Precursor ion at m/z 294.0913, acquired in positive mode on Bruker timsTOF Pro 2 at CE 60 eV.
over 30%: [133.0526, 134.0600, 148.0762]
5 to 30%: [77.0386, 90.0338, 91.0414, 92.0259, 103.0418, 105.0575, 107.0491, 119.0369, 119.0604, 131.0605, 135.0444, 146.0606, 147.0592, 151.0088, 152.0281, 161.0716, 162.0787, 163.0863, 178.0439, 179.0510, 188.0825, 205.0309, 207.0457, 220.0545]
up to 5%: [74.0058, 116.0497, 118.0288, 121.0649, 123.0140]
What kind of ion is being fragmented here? [M+H]+. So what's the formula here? C13H15N3O3S. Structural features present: carboxylic acid, methoxy, thioether, benzene ring. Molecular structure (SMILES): S(c1nnc(-c2ccc(OC)cc2)n1C)C(C)C(=O)O.
